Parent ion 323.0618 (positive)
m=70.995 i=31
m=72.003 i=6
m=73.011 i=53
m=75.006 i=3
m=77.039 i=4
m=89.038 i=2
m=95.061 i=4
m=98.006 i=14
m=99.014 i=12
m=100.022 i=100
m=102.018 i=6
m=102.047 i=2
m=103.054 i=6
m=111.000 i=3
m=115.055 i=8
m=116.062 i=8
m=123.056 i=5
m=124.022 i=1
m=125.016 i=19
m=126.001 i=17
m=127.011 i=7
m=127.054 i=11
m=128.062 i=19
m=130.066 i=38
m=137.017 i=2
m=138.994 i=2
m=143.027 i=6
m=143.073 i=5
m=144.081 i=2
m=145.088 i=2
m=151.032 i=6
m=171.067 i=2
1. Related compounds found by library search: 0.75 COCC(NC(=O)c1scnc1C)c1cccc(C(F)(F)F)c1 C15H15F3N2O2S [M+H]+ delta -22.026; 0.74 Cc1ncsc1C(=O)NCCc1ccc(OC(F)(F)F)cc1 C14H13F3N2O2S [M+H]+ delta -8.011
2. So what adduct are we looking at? [M+H]+
3. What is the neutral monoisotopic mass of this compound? 322.0543
4. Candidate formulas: C12H18O6S2 (+0.1 ppm), C15H15ClN2O2S (+0.8 ppm), C14H20Cl2O2S (-4.9 ppm); 97 CHNOPSFCl formulas within 10 ppm
5. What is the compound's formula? C15H15ClN2O2S
6. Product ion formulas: 130.066 C9H8N+, 128.062 C10H8+, 100.022 C4H6NS+
7. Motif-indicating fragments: 125.016 = chlorobenzyl
8. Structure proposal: Cc1ncsc1C(=O)NC1CCOC1c1ccc(Cl)cc1
9. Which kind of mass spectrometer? Bruker timsTOF Pro 2
10. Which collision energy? 60 eV
11. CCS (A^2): 178.9
